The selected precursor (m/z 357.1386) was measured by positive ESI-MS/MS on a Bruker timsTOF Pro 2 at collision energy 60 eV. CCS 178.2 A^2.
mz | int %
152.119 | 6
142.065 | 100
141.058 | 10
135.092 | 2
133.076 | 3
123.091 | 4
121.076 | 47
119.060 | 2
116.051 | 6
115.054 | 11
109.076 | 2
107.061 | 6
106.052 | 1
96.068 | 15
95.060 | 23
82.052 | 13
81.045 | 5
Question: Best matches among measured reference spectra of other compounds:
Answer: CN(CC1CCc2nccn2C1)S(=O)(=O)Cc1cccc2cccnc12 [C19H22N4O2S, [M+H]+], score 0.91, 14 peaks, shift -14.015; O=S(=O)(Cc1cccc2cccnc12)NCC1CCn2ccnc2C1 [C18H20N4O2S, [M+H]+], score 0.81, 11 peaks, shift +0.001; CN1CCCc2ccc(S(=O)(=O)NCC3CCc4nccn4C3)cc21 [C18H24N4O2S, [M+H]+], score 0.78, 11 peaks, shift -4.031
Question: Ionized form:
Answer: [M+H]+
Question: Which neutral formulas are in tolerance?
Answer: C18H20N4O2S (+1.8 ppm), C16H22FN2O4P (+3.4 ppm), C14H24Cl2F2N4 (-9.2 ppm); 84 CHNOPSFCl formulas within 10 ppm
Question: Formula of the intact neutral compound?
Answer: C18H20N4O2S
Question: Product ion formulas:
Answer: 152.119 C8H14N3+; 142.065 C10H8N+; 141.058 C10H7N+; 121.076 C7H9N2+; 116.051 C8H6N+; 96.068 C5H8N2+; 95.060 C5H7N2+; 82.052 C4H6N2+
Question: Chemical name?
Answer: N-({5H,6H,7H,8H-imidazo[1,2-a]pyridin-6-yl}methyl)-1-(quinolin-8-yl)methanesulfonamide
Question: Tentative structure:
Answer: O=S(=O)(Cc1cccc2cccnc12)NCC1CCc2nccn2C1
